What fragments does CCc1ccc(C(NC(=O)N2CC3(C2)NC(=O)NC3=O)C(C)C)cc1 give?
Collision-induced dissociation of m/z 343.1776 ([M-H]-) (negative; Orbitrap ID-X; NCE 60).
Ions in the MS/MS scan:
mz  Abund %  ion
41.998  9  CNO-
111.020  100  C4H3N2O2-
140.047  30  C5H6N3O2-
